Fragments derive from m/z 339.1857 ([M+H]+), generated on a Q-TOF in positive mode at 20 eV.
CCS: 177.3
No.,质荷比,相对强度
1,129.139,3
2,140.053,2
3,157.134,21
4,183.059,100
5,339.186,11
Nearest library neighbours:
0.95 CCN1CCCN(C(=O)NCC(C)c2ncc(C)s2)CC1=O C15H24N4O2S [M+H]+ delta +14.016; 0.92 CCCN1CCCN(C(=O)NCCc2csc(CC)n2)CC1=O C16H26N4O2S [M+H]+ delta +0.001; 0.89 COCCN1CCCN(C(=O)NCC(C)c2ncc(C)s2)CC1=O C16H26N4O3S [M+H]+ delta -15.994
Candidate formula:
C16H26N4O2S
Precursor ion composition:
C16H27N4O2S+
Write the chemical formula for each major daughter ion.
183.059 C8H11N2OS+; 157.134 C8H17N2O+
What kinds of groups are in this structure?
lactam, urea, thiazole
Translate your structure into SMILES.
CCCN1CCCN(C(=O)NCC(C)c2ncc(C)s2)CC1=O
